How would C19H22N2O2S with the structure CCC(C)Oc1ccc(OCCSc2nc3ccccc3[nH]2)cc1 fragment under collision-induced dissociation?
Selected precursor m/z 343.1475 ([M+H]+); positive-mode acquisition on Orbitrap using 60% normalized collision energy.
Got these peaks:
149.0169 1.00 C7H5N2S+
109.0285 0.84 C6H5O2+
151.0325 0.63 C7H7N2S+
81.0699 0.54 C6H9+
150.0247 0.53 C7H6N2S+
177.0483 0.29 C9H9N2S+
81.0335 0.17 C5H5O+
109.0648 0.15 C7H9O+
